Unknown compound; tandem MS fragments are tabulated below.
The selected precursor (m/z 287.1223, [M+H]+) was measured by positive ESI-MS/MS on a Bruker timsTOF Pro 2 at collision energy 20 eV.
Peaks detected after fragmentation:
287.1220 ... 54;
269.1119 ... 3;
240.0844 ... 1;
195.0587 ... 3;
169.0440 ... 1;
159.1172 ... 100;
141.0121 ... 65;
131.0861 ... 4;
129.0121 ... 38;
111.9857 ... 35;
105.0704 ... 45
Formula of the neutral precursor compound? C16H18N2OS. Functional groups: amide; benzene ring; pyrrolidine; thiazole. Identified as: 4-{2-[(4-methylphenyl)methyl]pyrrolidine-1-carbonyl}-1,3-thiazole. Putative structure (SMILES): Cc1ccc(CC2CCCN2C(=O)c2cscn2)cc1.
